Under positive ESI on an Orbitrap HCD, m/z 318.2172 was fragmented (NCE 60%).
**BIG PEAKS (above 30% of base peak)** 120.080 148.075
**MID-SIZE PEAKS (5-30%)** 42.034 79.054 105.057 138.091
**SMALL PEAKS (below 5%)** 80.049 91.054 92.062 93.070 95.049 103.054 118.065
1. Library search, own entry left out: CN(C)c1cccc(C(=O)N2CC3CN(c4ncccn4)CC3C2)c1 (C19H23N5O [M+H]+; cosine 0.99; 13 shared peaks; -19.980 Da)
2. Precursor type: [M+H]+
3. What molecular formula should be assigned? C18H27N3O2
4. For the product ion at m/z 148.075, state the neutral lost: C9H18N2O
5. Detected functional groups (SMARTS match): amide, tertiary amine, aniline nitrogen, benzene ring
6. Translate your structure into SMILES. CN(C)c1cccc(C(=O)N2CCCN(C3CCOC3)CC2)c1
